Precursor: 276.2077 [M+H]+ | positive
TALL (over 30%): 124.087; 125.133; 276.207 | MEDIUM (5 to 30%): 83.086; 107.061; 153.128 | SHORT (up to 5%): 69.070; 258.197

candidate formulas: C13H26FN3O2 (-1.8 ppm), C16H25N3O (+2.4 ppm), C14H30NO2P (-3.6 ppm), C9H22FN9 (+8.0 ppm), C13H29N3OS (-9.8 ppm); 6 CHNOPSFCl formulas within 10 ppm
formula: C16H25N3O
fragments: 258.197 C16H24N3+, 153.128 C10H17O+, 125.133 C9H17+, 124.087 C6H10N3+, 107.061 C6H7N2+, 83.086 C6H11+, 69.070 C5H9+
name: 3,3,5-trimethyl-N-[(1R)-1-(pyrazin-2-yl)ethyl]cyclohexane-1-carboxamide
smiles: CC1CC(C(=O)NC(C)c2cnccn2)CC(C)(C)C1
instrument: Bruker timsTOF Pro 2
collision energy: 20 eV
ccs: 172.7
